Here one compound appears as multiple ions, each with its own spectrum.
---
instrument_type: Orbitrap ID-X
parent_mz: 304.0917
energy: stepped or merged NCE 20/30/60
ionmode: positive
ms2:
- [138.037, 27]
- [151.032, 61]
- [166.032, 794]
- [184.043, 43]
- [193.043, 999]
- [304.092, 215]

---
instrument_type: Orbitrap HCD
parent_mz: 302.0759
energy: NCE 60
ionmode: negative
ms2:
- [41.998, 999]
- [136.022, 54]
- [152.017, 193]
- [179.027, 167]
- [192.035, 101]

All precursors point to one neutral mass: 303.0844 from 304.0917 as [M+H]+; 303.0832 from 302.0759 as [M-H]-.
Q: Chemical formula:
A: C15H14FN3OS
Q: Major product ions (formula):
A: from the [M+H]+ precursor, 193.043 C9H9N2OS+, 151.032 C7H7N2S+
Q: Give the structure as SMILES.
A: Cc1sc2nc(CNc3ccc(F)cc3)[nH]c(=O)c2c1C
